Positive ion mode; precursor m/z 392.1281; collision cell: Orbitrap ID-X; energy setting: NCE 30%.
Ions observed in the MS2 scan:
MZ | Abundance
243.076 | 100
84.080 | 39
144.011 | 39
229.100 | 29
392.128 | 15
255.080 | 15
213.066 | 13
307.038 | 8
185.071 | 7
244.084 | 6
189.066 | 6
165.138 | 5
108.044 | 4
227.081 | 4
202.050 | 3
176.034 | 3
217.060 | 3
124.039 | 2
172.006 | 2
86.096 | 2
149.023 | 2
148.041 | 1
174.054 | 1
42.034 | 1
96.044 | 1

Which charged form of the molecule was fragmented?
[M+H]+
What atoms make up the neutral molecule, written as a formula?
C18H21N3O5S
Annotate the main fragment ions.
307.038 C13H11N2O5S+, 255.080 C11H15N2O3S+, 243.076 C13H11N2O3+, 229.100 C10H17N2O2S+, 213.066 C12H9N2O2+, 185.071 C11H9N2O+, 144.011 C5H6NO2S+, 84.080 C5H10N+
Marker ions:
84.080 = tetrahydropyridinium (piperidine type)
Candidate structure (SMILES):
Cn1cc(S(=O)(=O)N2CCCCC2)cc1C(=O)Nc1ccc2c(c1)OCO2
